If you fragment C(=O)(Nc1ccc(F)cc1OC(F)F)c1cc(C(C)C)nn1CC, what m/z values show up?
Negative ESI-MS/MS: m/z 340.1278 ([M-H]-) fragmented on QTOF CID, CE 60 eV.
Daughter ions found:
109.077;18
116.013;6
126.036;6
136.020;6
152.015;100
244.089;2
CCS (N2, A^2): 178.1
